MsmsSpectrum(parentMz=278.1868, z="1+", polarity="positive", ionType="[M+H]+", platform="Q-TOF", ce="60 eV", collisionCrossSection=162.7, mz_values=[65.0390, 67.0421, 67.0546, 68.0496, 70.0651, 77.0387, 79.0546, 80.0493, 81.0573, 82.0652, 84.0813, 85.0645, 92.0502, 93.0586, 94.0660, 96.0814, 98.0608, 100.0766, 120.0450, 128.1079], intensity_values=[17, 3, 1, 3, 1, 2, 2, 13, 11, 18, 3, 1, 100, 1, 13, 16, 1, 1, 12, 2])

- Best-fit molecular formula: C15H23N3O2
- Candidate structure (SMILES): COC1CC(CN(C)C(=O)c2cccnc2C)N(C)C1
